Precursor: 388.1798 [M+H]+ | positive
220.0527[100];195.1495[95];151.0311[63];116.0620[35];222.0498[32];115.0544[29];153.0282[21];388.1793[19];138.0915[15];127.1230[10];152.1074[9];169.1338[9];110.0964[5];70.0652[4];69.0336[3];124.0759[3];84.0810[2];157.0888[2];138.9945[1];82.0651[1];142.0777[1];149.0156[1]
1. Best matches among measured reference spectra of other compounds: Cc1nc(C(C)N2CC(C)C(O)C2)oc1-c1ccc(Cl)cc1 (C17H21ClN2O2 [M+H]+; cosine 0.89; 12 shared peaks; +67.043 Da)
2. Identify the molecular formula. C21H26ClN3O2
3. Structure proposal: Cc1nc(C(C)N2CCC(NC(=O)C3CC3)CC2)oc1-c1ccc(Cl)cc1
4. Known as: N-(1-{1-[5-(4-chlorophenyl)-4-methyl-1,3-oxazol-2-yl]ethyl}piperidin-4-yl)cyclopropanecarboxamide
5. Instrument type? Bruker timsTOF Pro 2
6. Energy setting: stepped 20/40/60 eV
7. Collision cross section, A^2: 201.3
